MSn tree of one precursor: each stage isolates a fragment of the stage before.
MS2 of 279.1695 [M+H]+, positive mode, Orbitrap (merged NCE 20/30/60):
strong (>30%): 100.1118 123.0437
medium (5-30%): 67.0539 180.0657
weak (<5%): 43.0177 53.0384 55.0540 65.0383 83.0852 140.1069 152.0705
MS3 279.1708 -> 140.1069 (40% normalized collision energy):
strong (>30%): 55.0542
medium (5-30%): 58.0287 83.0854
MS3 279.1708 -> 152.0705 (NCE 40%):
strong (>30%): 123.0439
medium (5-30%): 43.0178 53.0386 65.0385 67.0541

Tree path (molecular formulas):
C15H23N2O3+ -(C7H9NO2)-> C8H14NO+
C15H23N2O3+ -(C7H13NO)-> C8H10NO2+
Question: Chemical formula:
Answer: C15H22N2O3
Question: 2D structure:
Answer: Cc1coc(C)c1C(=O)NCC(=O)NC1CCCCC1
